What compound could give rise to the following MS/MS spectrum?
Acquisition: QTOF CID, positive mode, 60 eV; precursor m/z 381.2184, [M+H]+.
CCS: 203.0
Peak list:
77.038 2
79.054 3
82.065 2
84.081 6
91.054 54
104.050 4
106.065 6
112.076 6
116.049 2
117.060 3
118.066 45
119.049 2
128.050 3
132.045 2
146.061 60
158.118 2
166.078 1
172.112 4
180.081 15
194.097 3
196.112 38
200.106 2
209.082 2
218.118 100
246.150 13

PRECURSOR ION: C23H29N2O3+
DIAGNOSTIC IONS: 91.054 = benzyl/tropylium, 84.081 = tetrahydropyridinium (piperidine type)
FORMULA: C23H28N2O3
RDBE: 11
SMILES: C1CN(C(C(=O)Nc2ccc(C)cc2)c2ccccc2)CCC1C(=O)OCC
